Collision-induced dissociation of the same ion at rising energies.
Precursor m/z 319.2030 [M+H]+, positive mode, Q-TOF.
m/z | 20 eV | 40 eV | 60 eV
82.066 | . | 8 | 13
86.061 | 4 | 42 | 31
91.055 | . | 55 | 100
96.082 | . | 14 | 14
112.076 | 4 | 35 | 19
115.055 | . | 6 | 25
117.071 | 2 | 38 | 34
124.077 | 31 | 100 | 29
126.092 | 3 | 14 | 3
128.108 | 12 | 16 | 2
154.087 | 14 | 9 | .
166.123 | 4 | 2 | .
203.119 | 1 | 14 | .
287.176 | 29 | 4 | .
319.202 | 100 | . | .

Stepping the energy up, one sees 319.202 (C18H27N2O3+) lose its lead to 91.055 (C7H7+).
Major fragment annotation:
287.176 C17H23N2O2+, 203.119 C12H15N2O+, 154.087 C8H12NO2+, 128.108 C7H14NO+, 126.092 C7H12NO+, 124.077 C7H10NO+, 117.071 C9H9+, 115.055 C9H7+
Formula:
C18H26N2O3
Annotated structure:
COCC(Cc1ccccc1)NC(=O)N1CCOCC1C1CC1
Substance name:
3-cyclopropyl-N-(1-methoxy-3-phenylpropan-2-yl)morpholine-4-carboxamide
